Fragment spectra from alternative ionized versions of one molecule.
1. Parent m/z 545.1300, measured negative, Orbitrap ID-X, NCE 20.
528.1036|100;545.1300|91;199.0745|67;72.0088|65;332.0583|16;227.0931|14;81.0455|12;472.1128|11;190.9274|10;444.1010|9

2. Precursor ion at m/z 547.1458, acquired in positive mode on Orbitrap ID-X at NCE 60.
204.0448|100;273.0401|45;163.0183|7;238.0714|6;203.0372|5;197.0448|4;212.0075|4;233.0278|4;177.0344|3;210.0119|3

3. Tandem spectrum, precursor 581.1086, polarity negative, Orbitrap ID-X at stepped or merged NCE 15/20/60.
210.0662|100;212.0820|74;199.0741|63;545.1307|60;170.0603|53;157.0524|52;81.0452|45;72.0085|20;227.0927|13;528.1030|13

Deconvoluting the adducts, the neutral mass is 546.1373 from 545.1300 as [M-H]-, 546.1385 from 547.1458 as [M+H]+, 546.1392 from 581.1086 as [M+Cl]-.
{"formula": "C25H22ClF3N6O3", "fragments": "from the [M+H]+ precursor, 273.0401 C12H9ClF3N2+; 233.0278 C12H7ClFN2+; 203.0372 C11H8ClN2+", "smiles": "Cc1ccn(-c2cc(Cl)ccc2C(Oc2cc(-c3ccc(CC(N)C(=O)O)cc3)nc(N)n2)C(F)(F)F)n1", "name": "Telotristat"}
